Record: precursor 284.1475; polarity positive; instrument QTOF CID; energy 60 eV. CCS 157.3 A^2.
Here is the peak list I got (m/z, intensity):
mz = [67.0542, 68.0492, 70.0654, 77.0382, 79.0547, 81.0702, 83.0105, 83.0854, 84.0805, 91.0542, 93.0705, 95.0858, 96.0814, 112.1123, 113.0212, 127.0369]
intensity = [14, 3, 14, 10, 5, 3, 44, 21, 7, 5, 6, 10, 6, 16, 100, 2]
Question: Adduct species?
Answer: [M+H]+
Question: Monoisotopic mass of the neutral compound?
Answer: 283.1395
Question: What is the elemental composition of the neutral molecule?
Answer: C12H20F3NO3
Question: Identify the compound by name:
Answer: 1-(4-hydroxy-4-methylazepan-1-yl)-3-(2,2,2-trifluoroethoxy)propan-1-one
Question: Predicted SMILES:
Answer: CC1(O)CCCN(C(=O)CCOCC(F)(F)F)CC1
